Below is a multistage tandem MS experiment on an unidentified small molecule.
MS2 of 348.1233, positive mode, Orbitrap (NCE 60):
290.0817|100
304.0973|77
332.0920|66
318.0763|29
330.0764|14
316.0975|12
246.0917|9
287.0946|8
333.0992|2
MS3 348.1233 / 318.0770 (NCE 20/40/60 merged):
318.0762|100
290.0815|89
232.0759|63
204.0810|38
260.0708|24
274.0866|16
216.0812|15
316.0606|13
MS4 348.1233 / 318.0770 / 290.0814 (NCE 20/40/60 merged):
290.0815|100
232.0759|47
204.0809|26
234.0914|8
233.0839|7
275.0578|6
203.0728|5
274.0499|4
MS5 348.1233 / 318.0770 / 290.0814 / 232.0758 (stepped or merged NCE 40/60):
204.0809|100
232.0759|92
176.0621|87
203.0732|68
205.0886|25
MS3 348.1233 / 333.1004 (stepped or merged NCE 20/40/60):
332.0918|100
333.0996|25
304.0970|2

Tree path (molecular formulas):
C21H18NO4+, minus C2H6 gives C19H12NO4+, minus CO gives C18H12NO3+, minus C2H2O2 gives C16H10NO+
C21H18NO4+, minus CH3 gives C20H15NO4+
{"adduct": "[M]+", "formula": "C21H18NO4+", "class": "Quaternary benzophenanthridine alkaloids", "smiles": "COc1ccc2c(c[n+](C)c3c4cc5c(cc4ccc23)OCO5)c1OC", "name": "chelerythrine", "main_family": "Papaveraceae"}
